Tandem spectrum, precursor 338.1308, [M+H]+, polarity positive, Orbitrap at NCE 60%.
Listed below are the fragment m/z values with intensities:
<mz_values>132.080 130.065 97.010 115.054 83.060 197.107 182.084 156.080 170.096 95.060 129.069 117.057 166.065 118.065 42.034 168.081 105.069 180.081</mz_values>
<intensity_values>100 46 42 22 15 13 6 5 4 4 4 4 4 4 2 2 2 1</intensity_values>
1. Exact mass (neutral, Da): 337.1249
2. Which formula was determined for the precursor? C19H20N3OS+
3. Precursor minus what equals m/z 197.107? C6H7NOS
4. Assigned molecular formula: C19H19N3OS
5. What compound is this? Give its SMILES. Cn1cc(C2CN(C(=O)Cc3cccs3)Cc3ccccc32)cn1
